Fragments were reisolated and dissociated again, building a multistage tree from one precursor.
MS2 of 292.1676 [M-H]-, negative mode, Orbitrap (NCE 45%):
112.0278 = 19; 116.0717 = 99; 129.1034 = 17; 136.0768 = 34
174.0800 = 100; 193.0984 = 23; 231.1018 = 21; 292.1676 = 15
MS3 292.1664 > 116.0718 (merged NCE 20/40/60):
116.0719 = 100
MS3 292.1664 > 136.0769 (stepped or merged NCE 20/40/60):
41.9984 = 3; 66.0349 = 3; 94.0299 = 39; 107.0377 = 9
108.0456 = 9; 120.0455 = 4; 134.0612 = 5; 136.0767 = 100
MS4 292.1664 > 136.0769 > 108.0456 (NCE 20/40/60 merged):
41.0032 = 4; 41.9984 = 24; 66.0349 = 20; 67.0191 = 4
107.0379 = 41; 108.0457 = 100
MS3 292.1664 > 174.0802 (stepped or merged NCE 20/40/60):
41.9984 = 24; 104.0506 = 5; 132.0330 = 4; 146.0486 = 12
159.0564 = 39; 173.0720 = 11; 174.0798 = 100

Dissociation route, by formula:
C15H22N3O3- -(C7H12N2O2)-> C8H10NO- -(C2H4)-> C6H6NO-
C15H22N3O3- -(C5H12NO2)-> C10H10N2O-
What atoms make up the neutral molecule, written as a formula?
C15H23N3O3
What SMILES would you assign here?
CNC(=O)C(NC(=O)c1ccc(C(C)C)[nH]c1=O)C(C)C
